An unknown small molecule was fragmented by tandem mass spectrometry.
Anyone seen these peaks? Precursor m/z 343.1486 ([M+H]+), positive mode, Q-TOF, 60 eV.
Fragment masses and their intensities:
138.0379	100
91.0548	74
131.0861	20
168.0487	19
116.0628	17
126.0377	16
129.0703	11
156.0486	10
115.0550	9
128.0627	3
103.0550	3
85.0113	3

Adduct [M+H]+ -> M = 343.1486 - 1.0073 = 342.1413 Da
Within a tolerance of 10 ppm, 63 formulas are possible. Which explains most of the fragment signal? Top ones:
C16H23FN2O3S -0.1 ppm, 100%
C19H22N2O2S +3.3 ppm, 100%
C9H20F2N8O2S +4.5 ppm, 96%
Tie-break: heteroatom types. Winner C19H22N2O2S (+3.3 ppm, RDBE 10); runner-up C16H23FN2O3S needs more element kinds.
With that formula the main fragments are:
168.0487 C8H10NOS+, loss of C11H13NO
156.0486 C7H10NOS+, loss of C12H13NO
138.0379 C7H8NS+, loss of C12H15NO2
131.0861 C10H11+, loss of C9H12N2O2S
129.0703 C10H9+, loss of C9H14N2O2S
126.0377 C6H8NS+, loss of C13H15NO2
116.0628 C9H8+, loss of C10H15N2O2S
115.0550 C9H7+, loss of C10H16N2O2S
91.0548 C7H7+, loss of C12H16N2O2S; benzyl/tropylium
Here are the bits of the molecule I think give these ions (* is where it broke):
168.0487 *CCc1nc2c(s1)COCC2
156.0486 *Cc1nc2c(s1)COCC2
131.0861 *C(CC=C)c1ccccc1
129.0703 *C(CC=C)c1ccccc1
Match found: C19H22N2O2S / C=CCC(C(=O)NCCc1nc2c(s1)COCC2)c1ccccc1
